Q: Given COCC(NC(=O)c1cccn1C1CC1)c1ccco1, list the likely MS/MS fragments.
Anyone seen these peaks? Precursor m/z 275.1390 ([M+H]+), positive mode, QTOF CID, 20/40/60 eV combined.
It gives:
LARGE (over 30%): 95.049 [C6H7O+] 106.065 [C7H8N+] 125.060 [C7H9O2+] 134.060 [C8H8NO+] 151.087 [C8H11N2O+]
MEDIUM (5 to 30%): 79.054 [C6H7+] 97.065 [C6H9O+] 108.082 [C7H10N+]
Ion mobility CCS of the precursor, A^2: 158.9
